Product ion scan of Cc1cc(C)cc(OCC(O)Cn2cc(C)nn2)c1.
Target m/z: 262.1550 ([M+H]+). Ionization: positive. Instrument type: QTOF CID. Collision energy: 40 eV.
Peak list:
140.0823[39] C6H10N3O+; 133.1021[23] C10H13+; 105.0706[99] C8H9+; 103.0550[16] C8H7+; 91.0551[23] C7H7+; 84.0564[100] C3H6N3+; 79.0552[21] C6H7+; 77.0394[19] C6H5+.
